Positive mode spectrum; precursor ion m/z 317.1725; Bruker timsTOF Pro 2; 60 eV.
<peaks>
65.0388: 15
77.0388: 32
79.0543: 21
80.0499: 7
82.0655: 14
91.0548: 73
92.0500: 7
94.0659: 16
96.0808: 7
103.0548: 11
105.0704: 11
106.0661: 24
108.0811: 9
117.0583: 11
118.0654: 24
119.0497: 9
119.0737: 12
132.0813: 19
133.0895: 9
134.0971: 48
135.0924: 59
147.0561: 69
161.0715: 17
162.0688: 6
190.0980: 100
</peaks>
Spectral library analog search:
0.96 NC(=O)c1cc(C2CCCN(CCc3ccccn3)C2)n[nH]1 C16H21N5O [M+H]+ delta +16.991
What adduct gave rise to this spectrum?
[M+H]+
Possible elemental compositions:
C15H20N6O2 (+1.4 ppm), C11H25FN2O7 (+2.0 ppm), C14H25ClN4O2 (-4.4 ppm); 31 CHNOPSFCl formulas within 10 ppm
Identify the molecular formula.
C15H20N6O2
Annotated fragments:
190.0980 C10H12N3O+, 147.0561 C8H7N2O+, 135.0924 C8H11N2+, 118.0654 C8H8N+, 77.0388 C6H5+
What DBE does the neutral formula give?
9
Can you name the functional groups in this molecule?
amide, tertiary amine, piperidine, pyrazole
Deduced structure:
NC(=O)c1cc(C2CCCN(Cc3noc(C4CC4)n3)C2)n[nH]1
